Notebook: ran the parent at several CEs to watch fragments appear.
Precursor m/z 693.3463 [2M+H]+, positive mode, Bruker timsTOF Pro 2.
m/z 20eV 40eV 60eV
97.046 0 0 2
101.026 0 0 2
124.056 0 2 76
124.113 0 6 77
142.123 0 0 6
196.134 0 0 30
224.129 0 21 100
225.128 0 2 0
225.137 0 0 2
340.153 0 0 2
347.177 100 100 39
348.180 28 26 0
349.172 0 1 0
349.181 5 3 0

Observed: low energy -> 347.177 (C19H24FN2O3+) base peak; high energy -> 224.129 (C12H18NO3+) base peak.
Question: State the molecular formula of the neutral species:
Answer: C19H23FN2O3
Question: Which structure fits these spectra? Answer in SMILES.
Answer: O=C(C1CC(=O)N(c2ccc(F)cc2)C1)N1CCC(C2(O)CC2)CC1
